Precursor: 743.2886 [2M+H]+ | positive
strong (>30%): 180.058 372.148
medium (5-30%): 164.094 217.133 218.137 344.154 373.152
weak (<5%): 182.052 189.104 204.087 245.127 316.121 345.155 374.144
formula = C20H22ClN3O2
fragments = 372.148 C20H23ClN3O2+; 217.133 C13H17N2O+; 180.058 C10H11ClN+
smiles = CCC(=O)Nc1ccc(NC2CCCN(c3ccccc3Cl)C2=O)cc1
instrument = Bruker timsTOF Pro 2
collision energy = 40 eV
ccs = 263.6
